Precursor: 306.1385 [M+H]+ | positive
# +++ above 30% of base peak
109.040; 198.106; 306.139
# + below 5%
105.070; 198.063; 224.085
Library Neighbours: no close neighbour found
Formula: C14H19N5OS
Precursor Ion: C14H20N5OS+
Smiles: Cc1nc(N2CCN(C(=O)c3cn[nH]c3C)CC2)sc1C
Instrument: Orbitrap ID-X
Collision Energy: NCE 20
